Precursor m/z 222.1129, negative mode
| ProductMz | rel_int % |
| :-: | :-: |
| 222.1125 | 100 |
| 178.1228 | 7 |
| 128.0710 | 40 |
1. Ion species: [M-H]-
2. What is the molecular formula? C12H17NO3
3. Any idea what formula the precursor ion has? C12H16NO3-
4. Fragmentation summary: 178.1228 C11H16NO-; 128.0710 C6H10NO2-
5. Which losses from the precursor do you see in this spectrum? CO2 (carbon dioxide) to 178.1228
6. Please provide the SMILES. O=C(NC1(C(=O)O)CCCC1)C1CC=CC1
7. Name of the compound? 1-(Cyclopent-3-ene-1-carboxamido)cyclopentane-1-carboxylic acid
8. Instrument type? Orbitrap ID-X
9. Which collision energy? 20% (normalized)
